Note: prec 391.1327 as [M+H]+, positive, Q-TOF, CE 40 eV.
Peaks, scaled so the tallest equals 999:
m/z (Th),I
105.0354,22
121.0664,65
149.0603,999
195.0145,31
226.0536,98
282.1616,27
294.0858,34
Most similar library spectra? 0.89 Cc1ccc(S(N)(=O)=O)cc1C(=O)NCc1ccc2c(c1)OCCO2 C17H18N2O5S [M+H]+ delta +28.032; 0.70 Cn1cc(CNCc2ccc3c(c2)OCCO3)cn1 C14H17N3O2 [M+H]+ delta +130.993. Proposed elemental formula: C19H22N2O5S. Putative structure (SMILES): CNS(=O)(=O)c1cc(C(=O)NCc2ccc3c(c2)OCCO3)cc(C)c1C.
